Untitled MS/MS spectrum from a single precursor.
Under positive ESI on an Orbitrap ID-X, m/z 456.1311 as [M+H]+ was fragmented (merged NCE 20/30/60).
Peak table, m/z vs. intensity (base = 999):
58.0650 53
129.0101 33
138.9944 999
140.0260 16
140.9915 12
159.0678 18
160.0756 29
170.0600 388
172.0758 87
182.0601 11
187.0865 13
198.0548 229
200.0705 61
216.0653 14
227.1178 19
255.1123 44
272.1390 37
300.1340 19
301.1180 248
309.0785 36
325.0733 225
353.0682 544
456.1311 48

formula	C23H22ClN3O5
groups	carboxylic acid, amide, benzene ring, pyridine, aryl chloride
smiles	CCC(NC(=O)C(Cc1cc(=O)[nH]c2ccccc12)NC(=O)c1ccc(Cl)cc1)C(=O)O
